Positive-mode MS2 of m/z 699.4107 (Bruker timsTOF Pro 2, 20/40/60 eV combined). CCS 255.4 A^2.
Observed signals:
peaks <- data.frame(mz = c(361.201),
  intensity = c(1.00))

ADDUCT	[2M+Na]+
FORMULA	C20H26N4O
FRAGMENTS	361.201 C20H26N4NaO+
